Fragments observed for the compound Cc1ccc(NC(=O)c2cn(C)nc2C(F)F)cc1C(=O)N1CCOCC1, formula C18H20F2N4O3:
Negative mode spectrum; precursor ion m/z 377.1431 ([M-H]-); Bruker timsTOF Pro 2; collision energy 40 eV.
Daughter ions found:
{"productMz": [91.0310, 111.0367, 131.0428, 176.0353, 219.1143, 377.1445], "h": [100, 28, 90, 11, 5, 13]}
Ion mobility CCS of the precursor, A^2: 193.2
